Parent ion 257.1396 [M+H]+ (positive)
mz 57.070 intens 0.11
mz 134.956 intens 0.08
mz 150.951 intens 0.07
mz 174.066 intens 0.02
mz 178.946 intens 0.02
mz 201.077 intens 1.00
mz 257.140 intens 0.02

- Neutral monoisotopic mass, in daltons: 256.1324
- From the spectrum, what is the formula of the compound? C14H16N4O
- Canonical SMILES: n1cc(-c2cccc3[nH]c(=O)[nH]c23)cn1C(C)(C)C
- Which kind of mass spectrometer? Orbitrap ID-X
- Energy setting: NCE 30
